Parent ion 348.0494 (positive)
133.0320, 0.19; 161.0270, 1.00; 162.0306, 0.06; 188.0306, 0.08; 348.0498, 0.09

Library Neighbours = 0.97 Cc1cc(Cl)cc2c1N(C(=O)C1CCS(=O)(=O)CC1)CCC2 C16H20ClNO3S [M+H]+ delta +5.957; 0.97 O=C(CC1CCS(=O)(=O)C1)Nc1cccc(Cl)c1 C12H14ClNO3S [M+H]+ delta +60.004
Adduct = [M+H]+
Candidate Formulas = C14H18ClNO3S2 (+1.3 ppm), C12H11F6NO2S (+1.9 ppm), C12H9N7O4S (-4.5 ppm), C20H7F2NO3 (+7.8 ppm); 111 CHNOPSFCl formulas within 10 ppm
Formula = C14H18ClNO3S2
Smiles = CCSc1ccc(Cl)cc1NC(=O)CC1CCS(=O)(=O)C1
Instrument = Bruker timsTOF Pro 2
Collision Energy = 20 eV
Ccs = 180.3
